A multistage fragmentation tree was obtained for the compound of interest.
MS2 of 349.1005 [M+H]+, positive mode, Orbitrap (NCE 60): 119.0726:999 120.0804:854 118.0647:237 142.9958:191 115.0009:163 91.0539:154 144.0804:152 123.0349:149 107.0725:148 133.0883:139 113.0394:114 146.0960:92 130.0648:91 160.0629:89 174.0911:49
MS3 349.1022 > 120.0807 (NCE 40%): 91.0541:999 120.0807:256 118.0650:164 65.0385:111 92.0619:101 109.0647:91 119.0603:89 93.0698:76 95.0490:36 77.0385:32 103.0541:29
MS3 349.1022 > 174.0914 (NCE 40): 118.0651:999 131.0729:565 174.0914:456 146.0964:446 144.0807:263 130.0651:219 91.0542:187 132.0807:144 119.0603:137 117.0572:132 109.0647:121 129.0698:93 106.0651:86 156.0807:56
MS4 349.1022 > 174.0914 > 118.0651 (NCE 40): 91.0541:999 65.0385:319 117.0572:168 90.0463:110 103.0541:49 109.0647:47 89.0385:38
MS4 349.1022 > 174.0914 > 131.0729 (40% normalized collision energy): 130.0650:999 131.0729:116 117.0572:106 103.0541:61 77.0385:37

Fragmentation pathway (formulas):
C17H18FN2O3S+ -(C9H8FNO3S)-> C8H10N+
C17H18FN2O3S+ -(C6H6FNO2S)-> C11H12NO+ -(C3H4O)-> C8H8N+
C17H18FN2O3S+ -(C6H6FNO2S)-> C11H12NO+ -(C2H3O)-> C9H9N+
Formula	C17H17FN2O3S
Name	3-FLUORO-N-[1-(4-METHYLPHENYL)-2-OXOPYRROLIDIN-3-YL]BENZENE-1-SULFONAMIDE
Smiles	Cc1ccc(N2CCC(NS(=O)(=O)c3cccc(F)c3)C2=O)cc1
